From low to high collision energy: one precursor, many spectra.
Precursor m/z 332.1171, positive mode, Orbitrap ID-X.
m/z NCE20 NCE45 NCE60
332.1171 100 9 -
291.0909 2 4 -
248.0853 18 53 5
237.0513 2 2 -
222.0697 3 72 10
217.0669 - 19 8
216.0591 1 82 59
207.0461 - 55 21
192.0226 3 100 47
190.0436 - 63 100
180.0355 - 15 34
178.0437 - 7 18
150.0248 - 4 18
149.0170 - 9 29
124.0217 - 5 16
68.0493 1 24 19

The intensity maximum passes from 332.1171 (C15H18N5O2S+) at low energy to 190.0436 (C9H8N3S+) at high energy.
Q: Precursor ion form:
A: [M+H]+
Q: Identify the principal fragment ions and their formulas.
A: 248.0853 C12H14N3OS+; 222.0697 C10H12N3OS+; 216.0591 C11H10N3S+; 207.0461 C9H9N3OS+; 190.0436 C9H8N3S+; 178.0437 C8H8N3S+; 150.0248 C7H6N2S+; 149.0170 C7H5N2S+
Q: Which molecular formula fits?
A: C15H17N5O2S
Q: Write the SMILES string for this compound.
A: COC1CC(c2nnc(C)o2)N(c2ncnc3sc(C)cc23)C1
